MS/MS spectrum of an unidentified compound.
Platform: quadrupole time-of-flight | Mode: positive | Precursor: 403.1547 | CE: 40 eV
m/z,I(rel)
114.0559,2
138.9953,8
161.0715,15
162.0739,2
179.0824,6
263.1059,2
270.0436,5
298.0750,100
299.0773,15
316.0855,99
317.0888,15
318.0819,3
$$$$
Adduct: [M+H]+
Formula: C20H23ClN4O3
Smiles: O=C(NCC1CCn2ncc(C(=O)N3CCOCC3)c2C1)c1cccc(Cl)c1
